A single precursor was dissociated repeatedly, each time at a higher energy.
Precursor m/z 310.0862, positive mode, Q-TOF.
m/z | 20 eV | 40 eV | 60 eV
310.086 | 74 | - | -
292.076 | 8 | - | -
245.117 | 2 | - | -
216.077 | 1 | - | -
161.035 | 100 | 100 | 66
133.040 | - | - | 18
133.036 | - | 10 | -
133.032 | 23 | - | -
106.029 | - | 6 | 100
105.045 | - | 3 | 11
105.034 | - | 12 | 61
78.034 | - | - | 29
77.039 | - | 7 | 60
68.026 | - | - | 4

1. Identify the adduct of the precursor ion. [M+H]+
2. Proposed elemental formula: C13H15N3O4S
3. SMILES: S1(=O)(=O)CCC(CNC(=O)c2cc(-c3ccco3)[nH]n2)C1
